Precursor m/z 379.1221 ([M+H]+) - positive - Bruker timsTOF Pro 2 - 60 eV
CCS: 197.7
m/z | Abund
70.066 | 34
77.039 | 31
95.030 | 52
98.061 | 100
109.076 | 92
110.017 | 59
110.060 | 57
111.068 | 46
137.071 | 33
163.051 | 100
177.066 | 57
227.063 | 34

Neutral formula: C17H16F2N4O4
Structure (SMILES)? COc1cc(-c2noc(Cn3cnc(C)c(C)c3=O)n2)ccc1OC(F)F
